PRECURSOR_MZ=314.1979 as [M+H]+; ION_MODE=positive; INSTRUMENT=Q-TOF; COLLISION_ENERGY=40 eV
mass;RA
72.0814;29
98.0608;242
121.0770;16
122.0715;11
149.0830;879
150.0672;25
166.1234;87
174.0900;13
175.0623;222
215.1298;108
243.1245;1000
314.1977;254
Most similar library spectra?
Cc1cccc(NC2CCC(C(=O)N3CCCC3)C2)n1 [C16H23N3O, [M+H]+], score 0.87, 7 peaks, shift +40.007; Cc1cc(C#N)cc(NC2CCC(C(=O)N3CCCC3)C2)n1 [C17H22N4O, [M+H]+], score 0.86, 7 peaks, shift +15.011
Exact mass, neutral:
313.1903
Formulas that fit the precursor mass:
C17H23N5O (+1.2 ppm), C16H28ClN3O (-4.7 ppm), C11H25F2N5O3 (-6.1 ppm), C11H28ClN5O3 (+8.2 ppm), C10H28N5O4P (+8.7 ppm); 18 CHNOPSFCl formulas within 10 ppm
Give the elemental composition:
C17H23N5O
What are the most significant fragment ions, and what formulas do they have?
243.1245 C13H15N4O+; 215.1298 C12H15N4+; 166.1234 C10H16NO+; 149.0830 C7H9N4+; 98.0608 C5H8NO+
Degree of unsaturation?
9
Assigned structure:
Cn1ncc2c(NC3CCC(C(=O)N4CCCC4)C3)ccnc21
